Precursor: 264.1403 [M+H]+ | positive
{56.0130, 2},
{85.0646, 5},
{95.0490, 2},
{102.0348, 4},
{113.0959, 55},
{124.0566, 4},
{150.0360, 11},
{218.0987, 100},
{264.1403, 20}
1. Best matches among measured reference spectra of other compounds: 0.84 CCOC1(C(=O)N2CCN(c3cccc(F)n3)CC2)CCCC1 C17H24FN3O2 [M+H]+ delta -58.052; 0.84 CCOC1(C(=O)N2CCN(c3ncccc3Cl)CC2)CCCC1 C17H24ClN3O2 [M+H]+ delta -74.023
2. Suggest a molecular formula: C12H19F2NO3
3. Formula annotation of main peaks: 218.0987 C10H14F2NO2+, 150.0360 C5H6F2NO2+, 124.0566 C4H8F2NO+, 113.0959 C7H13O+, 102.0348 C4H5FNO+, 85.0646 C5H9O+
4. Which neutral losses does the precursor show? C2H6O (ethanol) to 218.0987
5. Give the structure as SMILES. CCOC1(C(=O)N2CC(OC(F)F)C2)CCCC1
6. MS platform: Orbitrap ID-X
7. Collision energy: NCE 15%
